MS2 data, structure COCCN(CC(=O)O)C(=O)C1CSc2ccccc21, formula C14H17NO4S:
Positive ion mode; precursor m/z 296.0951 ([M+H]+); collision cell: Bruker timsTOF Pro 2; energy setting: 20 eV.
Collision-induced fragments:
major:
134.0816 135.0267 264.0694
moderate:
102.0552 88.0761 296.0953 130.0501 137.0224
Collision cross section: 161.4
